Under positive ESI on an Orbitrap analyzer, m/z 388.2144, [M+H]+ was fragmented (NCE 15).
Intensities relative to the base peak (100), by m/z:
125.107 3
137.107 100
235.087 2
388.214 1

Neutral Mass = 387.2071
Formula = C20H26FN5O2
Fragments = 137.107 C8H13N2+
Name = 2-{3-[(4-FLUOROPHENYL)METHYL]-2-OXOIMIDAZOLIDIN-1-YL}-N-[(3-METHYL-1-PROPYL-1H-PYRAZOL-4-YL)METHYL]ACETAMIDE
Smiles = CCCn1cc(CNC(=O)CN2CCN(Cc3ccc(F)cc3)C2=O)c(C)n1
